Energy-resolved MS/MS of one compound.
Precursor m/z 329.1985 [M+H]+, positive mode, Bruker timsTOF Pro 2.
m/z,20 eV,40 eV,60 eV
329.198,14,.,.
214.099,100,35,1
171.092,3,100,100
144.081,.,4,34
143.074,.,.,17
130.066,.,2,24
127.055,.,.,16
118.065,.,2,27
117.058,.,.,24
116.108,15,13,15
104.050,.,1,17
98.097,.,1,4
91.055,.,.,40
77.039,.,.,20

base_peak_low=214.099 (C12H12N3O+); base_peak_high=171.092 (C11H11N2+)
Note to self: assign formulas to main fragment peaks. 214.099 C12H12N3O+, 171.092 C11H11N2+, 116.108 C6H14NO+, 104.050 C7H6N+, 77.039 C6H5+
Chemical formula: C18H24N4O2
Structure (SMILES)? CC1(C)CN(C(=O)NCCc2ccn(-c3ccccc3)n2)CCO1
